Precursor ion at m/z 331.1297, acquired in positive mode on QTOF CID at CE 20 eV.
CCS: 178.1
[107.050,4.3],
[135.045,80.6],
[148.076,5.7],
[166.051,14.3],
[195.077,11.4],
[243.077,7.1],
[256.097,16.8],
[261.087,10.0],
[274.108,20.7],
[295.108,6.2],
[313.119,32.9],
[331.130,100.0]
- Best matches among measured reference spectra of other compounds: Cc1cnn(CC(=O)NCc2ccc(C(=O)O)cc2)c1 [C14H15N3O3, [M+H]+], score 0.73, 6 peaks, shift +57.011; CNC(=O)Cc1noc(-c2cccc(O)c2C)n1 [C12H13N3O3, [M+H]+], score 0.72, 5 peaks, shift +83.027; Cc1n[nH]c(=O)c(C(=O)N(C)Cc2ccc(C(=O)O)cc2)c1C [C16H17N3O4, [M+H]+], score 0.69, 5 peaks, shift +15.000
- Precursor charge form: [M+H]+
- Top-ranked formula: C17H18N2O5
- What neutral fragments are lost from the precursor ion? H2O (water) to 313.119
- Compound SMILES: CN(Cc1ccc(C(=O)O)cc1)C(=O)c1ncoc1C1CCCO1
